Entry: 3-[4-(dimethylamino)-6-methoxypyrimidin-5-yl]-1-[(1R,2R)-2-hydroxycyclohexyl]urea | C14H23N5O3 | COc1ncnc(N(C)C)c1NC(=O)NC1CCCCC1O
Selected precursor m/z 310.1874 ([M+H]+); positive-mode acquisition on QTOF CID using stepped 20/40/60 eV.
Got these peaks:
(81.0700;6);(96.0562;2);(97.0635;2);(116.1074;4);(125.0589;14);(126.0666;5);(139.0619;16);(151.0382;5);(151.0621;7);(153.0776;2);(154.0855;47);(167.0932;3);(169.1091;100);(180.0648;14);(195.0885;58);(310.1878;27)
CCS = 173.2
